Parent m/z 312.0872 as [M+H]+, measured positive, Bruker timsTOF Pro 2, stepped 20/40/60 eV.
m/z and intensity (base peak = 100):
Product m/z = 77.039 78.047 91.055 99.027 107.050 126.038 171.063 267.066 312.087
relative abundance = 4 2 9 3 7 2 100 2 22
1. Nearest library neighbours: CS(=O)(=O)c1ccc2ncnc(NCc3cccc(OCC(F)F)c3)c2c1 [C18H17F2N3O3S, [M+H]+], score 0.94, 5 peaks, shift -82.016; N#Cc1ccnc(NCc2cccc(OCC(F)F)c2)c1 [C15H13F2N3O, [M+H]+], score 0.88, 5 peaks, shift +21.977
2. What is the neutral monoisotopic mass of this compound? 311.0792
3. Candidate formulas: C8H15F2N7S2 (+0.3 ppm), C15H15F2NO2S (+2.5 ppm), C12H22ClNO2S2 (+6.0 ppm), C15H10FN5O2 (-6.2 ppm), C10H18NO8P (+9.4 ppm); 58 CHNOPSFCl formulas within 10 ppm
4. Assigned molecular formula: C15H15F2NO2S
5. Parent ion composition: C15H16F2NO2S+
6. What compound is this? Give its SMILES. O=C(Cc1cccs1)NCc1cccc(OCC(F)F)c1
